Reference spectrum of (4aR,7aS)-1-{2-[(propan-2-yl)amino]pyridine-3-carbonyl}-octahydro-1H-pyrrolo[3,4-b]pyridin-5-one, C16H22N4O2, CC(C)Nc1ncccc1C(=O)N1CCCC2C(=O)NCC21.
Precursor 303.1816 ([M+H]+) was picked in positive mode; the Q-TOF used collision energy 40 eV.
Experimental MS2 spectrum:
163.087: 412, 145.077: 999, 123.056: 41, 121.041: 427, 93.046: 133
Collision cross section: 175.3
